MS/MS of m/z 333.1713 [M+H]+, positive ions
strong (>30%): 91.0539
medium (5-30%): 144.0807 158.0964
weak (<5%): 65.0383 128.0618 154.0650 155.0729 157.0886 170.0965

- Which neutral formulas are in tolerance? C9H25FN6O4S (-0.5 ppm), C20H20N4O (+0.9 ppm), C20H28S2 (+2.4 ppm), C15H20F4N4 (+4.9 ppm), C19H24O5 (+5.0 ppm); 23 CHNOPSFCl formulas within 5 ppm
- Identify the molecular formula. C20H20N4O
- What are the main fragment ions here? 91.0539 C7H7+
- Diagnostic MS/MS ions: 91.0539 = benzyl/tropylium
- Report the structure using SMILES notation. C1CC1c1c(C(=O)NCc2ccccc2)nnn1-c1ccc(C)cc1
- MS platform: Orbitrap ID-X
- CE: NCE 60%
